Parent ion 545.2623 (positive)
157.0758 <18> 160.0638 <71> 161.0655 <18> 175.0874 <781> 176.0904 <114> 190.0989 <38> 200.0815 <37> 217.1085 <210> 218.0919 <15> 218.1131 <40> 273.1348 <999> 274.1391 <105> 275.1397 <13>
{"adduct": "[2M+H]+", "neutral_mass": "272.1273", "formula": "C14H16N4O2", "groups": "lactam, aniline nitrogen, benzene ring", "smiles": "CCc1nc(CNc2cccc3c2CCNC3=O)no1", "instrument": "Bruker timsTOF Pro 2", "collision_energy": "40 eV", "ccs": "222.3"}
